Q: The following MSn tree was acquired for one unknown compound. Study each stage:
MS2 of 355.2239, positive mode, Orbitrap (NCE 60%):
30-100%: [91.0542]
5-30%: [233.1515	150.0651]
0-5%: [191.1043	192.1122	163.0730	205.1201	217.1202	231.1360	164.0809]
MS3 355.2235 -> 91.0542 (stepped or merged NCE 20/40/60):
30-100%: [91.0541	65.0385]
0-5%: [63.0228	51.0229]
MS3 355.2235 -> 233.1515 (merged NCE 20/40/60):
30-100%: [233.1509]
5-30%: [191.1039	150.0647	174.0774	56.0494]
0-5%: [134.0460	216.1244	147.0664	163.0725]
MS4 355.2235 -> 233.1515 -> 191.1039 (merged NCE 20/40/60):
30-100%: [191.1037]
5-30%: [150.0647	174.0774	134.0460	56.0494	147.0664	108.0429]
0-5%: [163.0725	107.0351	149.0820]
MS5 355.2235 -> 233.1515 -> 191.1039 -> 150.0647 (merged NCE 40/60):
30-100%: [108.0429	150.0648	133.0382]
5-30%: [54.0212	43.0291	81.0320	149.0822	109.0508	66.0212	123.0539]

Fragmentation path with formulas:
C19H27N6O+ -(C12H20N6O)-> C7H7+
C19H27N6O+ -(C8H10O)-> C11H17N6+ -(C3H6)-> C8H11N6+ -(C3H5)-> C5H6N6+
ADDUCT: [M+H]+
FORMULA: C19H26N6O
SMILES: CCCn1cnc2c(NCc3ccccc3)nc(NC(CC)CO)nc21
NAME: Ca2+ channel agonist 1
